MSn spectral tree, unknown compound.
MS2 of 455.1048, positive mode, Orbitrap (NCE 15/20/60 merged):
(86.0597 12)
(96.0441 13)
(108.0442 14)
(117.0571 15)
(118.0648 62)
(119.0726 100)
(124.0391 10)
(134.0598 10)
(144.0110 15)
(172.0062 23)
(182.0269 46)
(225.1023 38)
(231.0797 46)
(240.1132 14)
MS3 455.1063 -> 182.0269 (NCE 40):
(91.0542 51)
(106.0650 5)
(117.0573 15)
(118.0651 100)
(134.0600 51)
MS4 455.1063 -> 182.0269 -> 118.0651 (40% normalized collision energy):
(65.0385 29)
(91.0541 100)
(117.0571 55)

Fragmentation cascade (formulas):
C18H23N4O6S2+ -(C10H15N3O4S)-> C8H8NO2S+ -(O2S)-> C8H8N+
ADDUCT: [M+H]+
FORMULA: C18H22N4O6S2
SMILES: Cn1cc(S(=O)(=O)N2CCOCC2)cc1C(=O)NS(=O)(=O)N1CCc2ccccc21
